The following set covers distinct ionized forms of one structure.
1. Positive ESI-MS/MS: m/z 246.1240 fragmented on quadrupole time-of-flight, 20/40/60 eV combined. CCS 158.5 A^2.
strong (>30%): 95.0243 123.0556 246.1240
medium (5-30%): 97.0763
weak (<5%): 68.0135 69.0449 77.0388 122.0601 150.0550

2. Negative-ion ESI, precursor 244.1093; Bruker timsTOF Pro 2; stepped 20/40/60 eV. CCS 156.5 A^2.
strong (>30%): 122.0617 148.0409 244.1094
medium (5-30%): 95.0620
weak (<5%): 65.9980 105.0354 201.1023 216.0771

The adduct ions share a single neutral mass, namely 245.1167 from 246.1240 as [M+H]+; 245.1166 from 244.1093 as [M-H]-.
Molecular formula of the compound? C13H15N3O2
Peak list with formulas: from the [M+H]+ precursor, 123.0556 C6H7N2O+, 97.0763 C5H9N2+, 95.0243 C4H3N2O+
Structure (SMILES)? CCn1cc(C(=O)Nc2ccc(C)c(O)c2)cn1
